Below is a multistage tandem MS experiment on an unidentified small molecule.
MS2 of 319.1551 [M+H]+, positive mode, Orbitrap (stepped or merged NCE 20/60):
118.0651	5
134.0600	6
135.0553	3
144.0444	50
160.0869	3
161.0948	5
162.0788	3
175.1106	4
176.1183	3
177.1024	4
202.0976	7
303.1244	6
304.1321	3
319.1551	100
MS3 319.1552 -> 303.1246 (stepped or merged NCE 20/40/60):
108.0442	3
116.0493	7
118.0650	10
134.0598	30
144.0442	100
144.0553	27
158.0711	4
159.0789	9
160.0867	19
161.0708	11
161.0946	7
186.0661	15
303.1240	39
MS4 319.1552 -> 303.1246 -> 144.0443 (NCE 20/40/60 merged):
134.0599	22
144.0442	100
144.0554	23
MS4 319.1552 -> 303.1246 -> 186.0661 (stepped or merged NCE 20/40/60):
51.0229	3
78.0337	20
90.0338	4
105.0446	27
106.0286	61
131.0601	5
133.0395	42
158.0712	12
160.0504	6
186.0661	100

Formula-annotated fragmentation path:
C19H19N4O+ -(CH4)-> C18H15N4O+ -(C9H9N3)-> C9H6NO+
C19H19N4O+ -(CH4)-> C18H15N4O+ -(C8H7N)-> C10H8N3O+
{"formula": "C19H18N4O", "smiles": "CC(C)c1nc2ccc(NC(=O)c3cccc4[nH]ccc34)cc2[nH]1", "name": "EiM08-38465"}
